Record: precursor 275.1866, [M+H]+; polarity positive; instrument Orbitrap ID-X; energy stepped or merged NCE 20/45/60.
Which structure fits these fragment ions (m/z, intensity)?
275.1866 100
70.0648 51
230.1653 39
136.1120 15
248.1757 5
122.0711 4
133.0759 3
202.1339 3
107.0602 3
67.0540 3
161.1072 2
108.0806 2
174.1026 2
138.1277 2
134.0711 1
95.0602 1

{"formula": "C15H22N4O", "smiles": "C1CN(c2ccnc(C(N)=O)c2)CCC1C1CCCN1"}
